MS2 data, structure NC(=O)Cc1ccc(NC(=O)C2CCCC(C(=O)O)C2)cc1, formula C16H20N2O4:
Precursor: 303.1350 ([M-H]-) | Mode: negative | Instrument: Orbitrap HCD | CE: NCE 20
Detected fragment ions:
149.0714:19[C8H9N2O-] 153.0550:2[C8H9O3-] 259.1444:13[C15H19N2O2-] 260.1284:4[C15H18NO3-] 286.1080:3[C16H16NO4-] 303.1343:100[C16H19N2O4-]
